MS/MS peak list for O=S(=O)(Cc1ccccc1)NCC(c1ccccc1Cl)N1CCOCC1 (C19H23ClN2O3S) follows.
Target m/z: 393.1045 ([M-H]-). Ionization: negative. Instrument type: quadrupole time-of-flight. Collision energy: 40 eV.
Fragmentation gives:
64.9721 (59, HO2S-), 78.9739 (104, HNO2S-), 152.0278 (999, C8H7ClN-), 152.0340 (130), 155.0162 (28, C7H7O2S-), 210.0693 (182, C11H13ClNO-)
CCS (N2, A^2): 191.4
